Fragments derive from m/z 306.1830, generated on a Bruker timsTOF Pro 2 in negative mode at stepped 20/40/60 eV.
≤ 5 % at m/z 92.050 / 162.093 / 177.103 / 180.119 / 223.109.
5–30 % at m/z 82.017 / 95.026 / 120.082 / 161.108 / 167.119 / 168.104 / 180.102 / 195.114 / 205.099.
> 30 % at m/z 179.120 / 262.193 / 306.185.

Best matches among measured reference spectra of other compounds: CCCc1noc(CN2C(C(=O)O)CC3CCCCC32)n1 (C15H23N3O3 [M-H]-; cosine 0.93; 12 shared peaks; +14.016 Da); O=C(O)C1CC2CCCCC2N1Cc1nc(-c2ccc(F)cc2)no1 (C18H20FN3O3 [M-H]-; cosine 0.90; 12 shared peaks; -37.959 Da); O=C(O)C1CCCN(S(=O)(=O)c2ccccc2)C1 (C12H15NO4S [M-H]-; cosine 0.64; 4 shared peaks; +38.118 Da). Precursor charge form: [M-H]-. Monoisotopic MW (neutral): 307.1896. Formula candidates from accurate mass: C16H25N3O3 (+2.2 ppm), C16H25F4N (-6.6 ppm), C13H29N3O3S (-8.7 ppm); 14 CHNOPSFCl formulas within 10 ppm. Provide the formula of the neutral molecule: C16H25N3O3. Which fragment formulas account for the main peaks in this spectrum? 262.193 C15H24N3O-; 179.120 C10H15N2O-; 168.104 C9H14NO2-. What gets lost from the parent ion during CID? CO2 (carbon dioxide) to 262.193. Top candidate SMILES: CC(C)Cc1noc(CN2C(C(=O)O)CC3CCCCC32)n1.
